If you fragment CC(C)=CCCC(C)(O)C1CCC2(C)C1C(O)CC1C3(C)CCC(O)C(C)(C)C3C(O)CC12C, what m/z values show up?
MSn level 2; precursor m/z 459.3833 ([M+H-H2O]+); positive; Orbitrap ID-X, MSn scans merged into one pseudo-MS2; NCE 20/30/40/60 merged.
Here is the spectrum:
- 81.070 (51) = C6H9+
- 95.085 (53) = C7H11+
- 107.085 (44) = C8H11+
- 109.101 (40) = C8H13+
- 119.085 (36) = C9H11+
- 121.101 (27) = C9H13+
- 123.117 (32) = C9H15+
- 133.101 (35) = C10H13+
- 135.117 (24) = C10H15+
- 145.101 (35) = C11H13+
- 147.117 (28) = C11H15+
- 187.148 (49) = C14H19+
- 203.179 (56) = C15H23+
- 207.174 (65) = C14H23O+
- 217.195 (26) = C16H25+
- 221.190 (29) = C15H25O+
- 405.351 (32) = C30H45+
- 423.362 (41) = C30H47O+
- 441.372 (31) = C30H49O2+
- 459.383 (100) = C30H51O3+
